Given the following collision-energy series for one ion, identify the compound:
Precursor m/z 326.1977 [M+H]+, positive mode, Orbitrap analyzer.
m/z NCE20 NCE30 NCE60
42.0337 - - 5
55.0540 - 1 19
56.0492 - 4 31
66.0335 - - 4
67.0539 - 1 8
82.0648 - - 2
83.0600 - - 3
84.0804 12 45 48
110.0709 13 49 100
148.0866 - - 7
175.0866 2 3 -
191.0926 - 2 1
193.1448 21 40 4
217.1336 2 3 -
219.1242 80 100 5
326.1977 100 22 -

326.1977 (C18H24N5O+) rules the low-energy spectrum, and 110.0709 (C5H8N3+) rules the high-energy one.
1. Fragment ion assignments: 219.1242 C11H15N4O+; 193.1448 C10H17N4+; 110.0709 C5H8N3+; 84.0804 C5H10N+; 56.0492 C3H6N+; 55.0540 C4H7+
2. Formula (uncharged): C18H23N5O
3. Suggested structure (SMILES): Cc1ccccc1NC(=O)N1CCC(N(C)c2ccncn2)CC1
